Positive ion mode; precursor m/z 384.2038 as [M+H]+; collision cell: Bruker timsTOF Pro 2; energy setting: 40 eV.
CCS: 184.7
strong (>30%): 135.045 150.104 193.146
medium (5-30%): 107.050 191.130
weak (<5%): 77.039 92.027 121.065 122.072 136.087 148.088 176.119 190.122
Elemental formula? C20H25N5O3
2D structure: COc1cccc(C(=O)NCC(=O)N2CCN(c3cc(C4CC4)n[nH]3)CC2)c1
